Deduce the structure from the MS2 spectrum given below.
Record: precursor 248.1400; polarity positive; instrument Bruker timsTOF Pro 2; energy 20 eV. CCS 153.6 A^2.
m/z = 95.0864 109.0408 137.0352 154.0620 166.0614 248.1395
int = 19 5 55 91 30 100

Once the [M+H-H2O]+ adduct is accounted for, M = 248.1400 + 17.0033 = 265.1433 Da.
Within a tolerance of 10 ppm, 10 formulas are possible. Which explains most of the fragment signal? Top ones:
C13H19N3O3 +2.4 ppm, 100%
C11H24NO4P -3.8 ppm, 58%
C12H24ClNO3 -4.5 ppm, 58%
C8H20ClN7O +5.7 ppm, 100%
C7H20N7O2P +6.3 ppm, 100%
Candidate C13H19N3O3 preferred (+2.4 ppm, RDBE 6); candidates such as C8H20ClN7O achieve the same coverage only with more heteroatom kinds.
Interpreting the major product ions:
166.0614 C7H8N3O2+, loss of C6H10
154.0620 C6H8N3O2+, loss of C7H10
137.0352 C6H5N2O2+, loss of C7H13N
109.0408 C5H5N2O+, loss of C8H13NO
95.0864 C7H11+, loss of C6H7N3O2
Interpreted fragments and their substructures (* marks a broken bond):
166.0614 *CNC(=O)c1ncc(OC)cn1
154.0620 *NC(=O)c1ncc(OC)cn1
137.0352 *C(=O)c1ncc(OC)cn1
109.0408 *c1ncc(OC)cn1
Solution: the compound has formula C13H19N3O3 and SMILES COc1cnc(C(=O)NCC2CCCCC2O)nc1.
